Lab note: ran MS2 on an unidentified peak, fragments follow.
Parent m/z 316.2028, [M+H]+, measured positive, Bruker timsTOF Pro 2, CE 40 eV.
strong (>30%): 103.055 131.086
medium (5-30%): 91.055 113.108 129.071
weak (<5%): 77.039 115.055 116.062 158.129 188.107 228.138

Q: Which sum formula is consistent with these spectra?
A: C18H25N3O2
Q: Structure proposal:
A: NC(=O)CN1CCCN(C(=O)C2(c3ccccc3)CCC2)CC1
Q: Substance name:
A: 2-[4-(1-phenylcyclobutanecarbonyl)-1,4-diazepan-1-yl]acetamide
